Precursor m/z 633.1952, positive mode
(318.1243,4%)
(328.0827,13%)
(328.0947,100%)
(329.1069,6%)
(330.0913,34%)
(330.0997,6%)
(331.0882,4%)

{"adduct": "[2M+Na]+", "formula": "C14H16ClN5O", "precursor_ion": "C28H32Cl2N10NaO2+", "instrument": "Bruker timsTOF Pro 2", "collision_energy": "stepped 20/40/60 eV"}
